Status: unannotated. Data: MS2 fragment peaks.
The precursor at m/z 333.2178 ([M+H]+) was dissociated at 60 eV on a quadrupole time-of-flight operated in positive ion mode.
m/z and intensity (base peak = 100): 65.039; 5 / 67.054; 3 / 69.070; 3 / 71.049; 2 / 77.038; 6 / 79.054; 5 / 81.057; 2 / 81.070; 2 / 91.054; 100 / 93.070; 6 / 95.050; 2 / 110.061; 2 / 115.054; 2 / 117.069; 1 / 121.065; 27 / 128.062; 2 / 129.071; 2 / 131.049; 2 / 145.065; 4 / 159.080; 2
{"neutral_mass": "332.2100", "diagnostic_ions": "77.038 = phenyl", "formula": "C19H28N2O3", "groups": "alcohol; methoxy; urea; benzene ring", "smiles": "COc1ccccc1C1(CNC(=O)N2CC(C(C)(C)O)C2)CCC1", "name": "3-(2-hydroxypropan-2-yl)-N-{[1-(2-methoxyphenyl)cyclobutyl]methyl}azetidine-1-carboxamide"}
